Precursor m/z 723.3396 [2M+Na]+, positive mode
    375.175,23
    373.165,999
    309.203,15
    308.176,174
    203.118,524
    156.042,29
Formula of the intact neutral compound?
C20H22N4O2
Which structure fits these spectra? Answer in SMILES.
COc1ccccc1-c1noc(-c2ccc(N3CCC(C)CC3)nc2)n1
Annotated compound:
5-[3-(2-methoxyphenyl)-1,2,4-oxadiazol-5-yl]-2-(4-methylpiperidin-1-yl)pyridine
Which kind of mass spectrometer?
Bruker timsTOF Pro 2
CE:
60 eV
CCS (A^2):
279.4
